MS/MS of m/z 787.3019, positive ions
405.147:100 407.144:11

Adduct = [2M+Na]+
Formula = C18H26N2O5S
Precursor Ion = C36H52N4NaO10S2+
Instrument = Bruker timsTOF Pro 2
Collision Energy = 20 eV
Ccs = 271.9
